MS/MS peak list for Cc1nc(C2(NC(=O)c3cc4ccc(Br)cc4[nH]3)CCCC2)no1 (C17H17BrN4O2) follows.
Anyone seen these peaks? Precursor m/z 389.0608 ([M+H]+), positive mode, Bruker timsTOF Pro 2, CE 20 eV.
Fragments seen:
```
1) [221.9554,100.0]
2) [151.0870,98.9]
3) [109.0766,69.8]
4) [238.9818,68.9]
5) [305.0288,44.3]
6) [389.0613,33.7]
7) [84.0812,22.9]
8) [195.9763,14.5]
```
CCS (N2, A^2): 186.6
